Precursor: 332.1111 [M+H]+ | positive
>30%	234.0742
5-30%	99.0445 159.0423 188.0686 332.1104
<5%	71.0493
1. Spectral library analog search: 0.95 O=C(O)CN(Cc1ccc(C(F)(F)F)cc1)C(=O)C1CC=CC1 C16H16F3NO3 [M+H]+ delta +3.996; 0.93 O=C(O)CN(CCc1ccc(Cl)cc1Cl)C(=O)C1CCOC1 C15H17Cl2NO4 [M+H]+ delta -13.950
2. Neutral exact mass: 331.1031
3. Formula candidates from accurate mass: C8H16F3N7O2S (0.0 ppm), C15H16F3NO4 (+2.1 ppm), C13H21N3O3S2 (+4.2 ppm); 64 CHNOPSFCl formulas within 10 ppm
4. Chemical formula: C15H16F3NO4
5. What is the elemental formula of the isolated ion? C15H17F3NO4+
6. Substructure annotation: carboxylic acid; amide; benzene ring; trifluoromethyl
7. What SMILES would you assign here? C(C(=O)O)N(Cc1ccc(C(F)(F)F)cc1)C(=O)C1CCOC1
8. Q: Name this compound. 2-[1-(oxolan-3-yl)-N-{[4-(trifluoromethyl)phenyl]methyl}formamido]acetic acid
9. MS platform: Bruker timsTOF Pro 2
10. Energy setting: 20 eV
11. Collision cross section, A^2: 171.8
